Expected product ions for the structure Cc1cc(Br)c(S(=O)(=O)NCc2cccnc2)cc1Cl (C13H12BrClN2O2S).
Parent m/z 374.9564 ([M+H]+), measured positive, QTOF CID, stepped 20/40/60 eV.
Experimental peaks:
	79.042[73] [C5H5N+]
	80.050[18] [C5H6N+]
	92.051[7]
	93.058[5] [C6H7N+]
	107.061[100]
	374.955[51] [C13H13BrClN2O2S+]
Collision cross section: 178.5
